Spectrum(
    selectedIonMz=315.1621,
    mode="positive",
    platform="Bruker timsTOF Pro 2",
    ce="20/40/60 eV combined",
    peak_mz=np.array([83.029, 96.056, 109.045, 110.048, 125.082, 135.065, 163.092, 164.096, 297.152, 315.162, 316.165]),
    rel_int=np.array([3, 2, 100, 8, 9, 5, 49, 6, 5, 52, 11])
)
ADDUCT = [M+H]+
FORMULA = C17H19FN4O
SMILES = Nc1ccnc(CNC(=O)C2(c3ccc(F)cc3)CCCC2)n1
